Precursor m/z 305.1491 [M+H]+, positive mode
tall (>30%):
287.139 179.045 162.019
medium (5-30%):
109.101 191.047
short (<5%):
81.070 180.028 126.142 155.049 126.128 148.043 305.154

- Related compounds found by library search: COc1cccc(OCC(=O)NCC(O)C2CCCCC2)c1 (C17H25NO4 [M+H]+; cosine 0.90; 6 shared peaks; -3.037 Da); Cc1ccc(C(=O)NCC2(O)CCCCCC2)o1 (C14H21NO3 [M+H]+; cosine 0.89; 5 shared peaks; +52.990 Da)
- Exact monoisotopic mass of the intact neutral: 304.1423
- Which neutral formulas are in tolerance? C16H20N2O4 (-1.6 ppm), C10H21N6O3P (+1.8 ppm), C16H26ClFS (-3.1 ppm), C14H25O5P (-7.0 ppm), C19H22ClF (+7.9 ppm); 31 CHNOPSFCl formulas within 10 ppm
- What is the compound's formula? C16H20N2O4
- formula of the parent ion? C16H21N2O4+
- Molecular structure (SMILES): CC1CCC(O)(CNC(=O)c2cccc3oc(=O)[nH]c23)CC1
- Instrument: Bruker timsTOF Pro 2
- Energy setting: 20 eV
- CCS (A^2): 171.8
